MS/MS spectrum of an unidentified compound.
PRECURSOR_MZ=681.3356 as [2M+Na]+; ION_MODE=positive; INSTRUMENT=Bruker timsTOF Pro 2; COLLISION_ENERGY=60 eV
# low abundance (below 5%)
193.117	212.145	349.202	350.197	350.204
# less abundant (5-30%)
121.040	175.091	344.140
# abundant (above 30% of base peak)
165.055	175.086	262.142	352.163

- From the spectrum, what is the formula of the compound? C18H23N3O3
- Predicted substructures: amide; methoxy; benzene ring; piperidine; pyrazole
- Report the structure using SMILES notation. COc1ccc(C(=O)N2CCCCC2Cn2cccn2)cc1OC
- Compound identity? 1-(3,4-dimethoxybenzoyl)-2-[(1H-pyrazol-1-yl)methyl]piperidine
